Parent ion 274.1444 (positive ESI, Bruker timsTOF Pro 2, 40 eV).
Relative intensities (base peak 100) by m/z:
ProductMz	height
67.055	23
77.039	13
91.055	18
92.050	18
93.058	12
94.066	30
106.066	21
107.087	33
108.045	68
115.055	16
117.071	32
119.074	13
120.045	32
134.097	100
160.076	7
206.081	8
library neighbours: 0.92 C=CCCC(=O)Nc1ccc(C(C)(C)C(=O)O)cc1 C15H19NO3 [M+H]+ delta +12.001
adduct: [M+H]+
candidate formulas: C9H19N7OS (-0.2 ppm), C8H21ClFN5O2 (+1.3 ppm), C16H19NO3 (+2.3 ppm), C10H20N5O2P (+6.1 ppm); 13 CHNOPSFCl formulas within 10 ppm
formula: C16H19NO3
fragments: 134.097 C9H12N+; 120.045 C7H6NO+; 117.071 C9H9+; 108.045 C6H6NO+; 107.087 C8H11+; 106.066 C7H8N+; 94.066 C6H8N+; 67.055 C5H7+
smiles: CC(C)(C(=O)O)c1ccc(NC(=O)C2CC=CC2)cc1
